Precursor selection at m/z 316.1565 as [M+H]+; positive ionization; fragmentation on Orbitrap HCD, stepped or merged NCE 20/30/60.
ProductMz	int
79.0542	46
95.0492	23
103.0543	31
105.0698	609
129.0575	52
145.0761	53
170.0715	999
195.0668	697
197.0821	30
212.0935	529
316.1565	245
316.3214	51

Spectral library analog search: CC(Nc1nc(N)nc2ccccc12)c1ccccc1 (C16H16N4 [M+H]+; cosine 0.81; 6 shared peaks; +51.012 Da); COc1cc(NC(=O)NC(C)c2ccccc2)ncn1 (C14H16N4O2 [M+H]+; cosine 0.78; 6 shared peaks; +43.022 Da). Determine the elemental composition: C19H17N5. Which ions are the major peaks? 195.0668 C11H7N4+, 170.0715 C10H8N3+, 105.0698 C8H9+. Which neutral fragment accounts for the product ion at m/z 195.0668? C8H11N. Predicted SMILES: CC(N=C(NC#N)Nc1cccc2ncccc12)c1ccccc1.
